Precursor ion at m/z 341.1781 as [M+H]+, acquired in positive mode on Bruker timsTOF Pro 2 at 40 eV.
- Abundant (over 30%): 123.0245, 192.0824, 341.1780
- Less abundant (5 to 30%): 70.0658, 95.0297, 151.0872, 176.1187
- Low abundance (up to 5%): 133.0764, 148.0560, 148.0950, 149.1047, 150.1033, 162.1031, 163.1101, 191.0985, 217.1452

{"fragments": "192.0824 C11H11FNO+, 176.1187 C10H14N3+, 123.0245 C7H4FO+", "formula": "C19H21FN4O", "rdbe": "11", "smiles": "Cc1cc(N2CCN(C(=O)c3ccc(F)cc3)CC2)nc(C2CC2)n1"}
